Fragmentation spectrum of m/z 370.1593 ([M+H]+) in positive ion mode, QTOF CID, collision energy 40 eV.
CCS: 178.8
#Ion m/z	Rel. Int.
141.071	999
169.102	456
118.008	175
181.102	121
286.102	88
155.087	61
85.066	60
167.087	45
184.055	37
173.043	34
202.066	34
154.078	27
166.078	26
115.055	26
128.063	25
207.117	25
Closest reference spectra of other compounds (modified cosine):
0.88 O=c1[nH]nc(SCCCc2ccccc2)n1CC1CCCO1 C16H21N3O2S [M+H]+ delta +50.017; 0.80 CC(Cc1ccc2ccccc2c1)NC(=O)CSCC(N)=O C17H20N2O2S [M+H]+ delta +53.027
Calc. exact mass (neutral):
369.1511
State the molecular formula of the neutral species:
C20H23N3O2S
Q: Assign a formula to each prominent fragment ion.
169.102 C13H13+; 141.071 C11H9+; 118.008 C2H4N3OS+
Neutral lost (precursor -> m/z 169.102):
C7H11N3O2S
Which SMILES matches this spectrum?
O=c1[nH]nc(SCCCc2cccc3ccccc23)n1CC1CCCO1
